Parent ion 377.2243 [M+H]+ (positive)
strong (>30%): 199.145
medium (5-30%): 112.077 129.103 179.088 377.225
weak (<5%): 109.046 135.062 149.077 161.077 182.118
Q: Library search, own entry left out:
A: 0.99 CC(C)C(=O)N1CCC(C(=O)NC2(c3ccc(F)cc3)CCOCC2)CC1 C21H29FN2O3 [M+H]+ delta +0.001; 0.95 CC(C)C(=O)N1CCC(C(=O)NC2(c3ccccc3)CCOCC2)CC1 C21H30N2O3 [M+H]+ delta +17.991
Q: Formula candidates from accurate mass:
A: C22H33O3P (+0.8 ppm), C21H29FN2O3 (+2.1 ppm), C19H34FO4P (-2.3 ppm), C18H31ClF2N4 (-9.3 ppm); 44 CHNOPSFCl formulas within 10 ppm
Q: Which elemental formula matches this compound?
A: C21H29FN2O3
Q: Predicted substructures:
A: amide; benzene ring; piperidine; aryl fluoride
Q: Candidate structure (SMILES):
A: CC(C)C(=O)N1CCC(C(=O)NC2(c3cccc(F)c3)CCOCC2)CC1
Q: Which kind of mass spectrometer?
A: Bruker timsTOF Pro 2
Q: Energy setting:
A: 20 eV
Q: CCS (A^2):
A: 185.9
